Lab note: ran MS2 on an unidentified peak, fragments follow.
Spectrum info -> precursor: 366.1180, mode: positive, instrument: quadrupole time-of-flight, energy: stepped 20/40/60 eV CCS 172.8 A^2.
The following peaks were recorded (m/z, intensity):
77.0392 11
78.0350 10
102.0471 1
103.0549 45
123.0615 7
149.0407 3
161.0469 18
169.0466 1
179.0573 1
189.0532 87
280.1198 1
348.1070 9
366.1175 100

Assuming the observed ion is [M+H]+, M is 366.1180 - 1.0073 = 365.1107 Da.
Taking C16H14F3N5O2 from the 102 candidates at 10 ppm (+2.1 ppm error, RDBE 11).
Formulas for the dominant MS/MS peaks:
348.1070 C16H13F3N5O+, loss of water (H2O)
189.0532 C9H8F3O+, loss of C7H7N5O
Identified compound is 3-methyl-N-{2-[4-(trifluoromethoxy)phenyl]ethyl}-3H-[1,2,3]triazolo[4,5-b]pyridine-7-carboxamide; C16H14F3N5O2; Cn1nnc2c(C(=O)NCCc3ccc(OC(F)(F)F)cc3)ccnc21
